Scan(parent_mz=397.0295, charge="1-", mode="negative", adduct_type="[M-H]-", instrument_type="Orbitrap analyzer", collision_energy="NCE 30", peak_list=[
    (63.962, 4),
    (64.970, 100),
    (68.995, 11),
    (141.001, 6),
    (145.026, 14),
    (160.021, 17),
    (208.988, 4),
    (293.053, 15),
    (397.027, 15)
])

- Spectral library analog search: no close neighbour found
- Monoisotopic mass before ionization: 398.0371
- Formula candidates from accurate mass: C17H13F3N2O2S2 (-0.7 ppm), C12H19N2O7PS2 (-0.9 ppm), C11H15N2O12P (+1.3 ppm), C12H8F2N8O4S (+2.6 ppm), C13H16ClFN2O7S (+4.3 ppm); 126 CHNOPSFCl formulas within 5 ppm
- Write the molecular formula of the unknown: C17H13F3N2O2S2
- Compound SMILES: O=S(=O)(NCc1ccnc(-c2ccsc2)c1)c1ccccc1C(F)(F)F
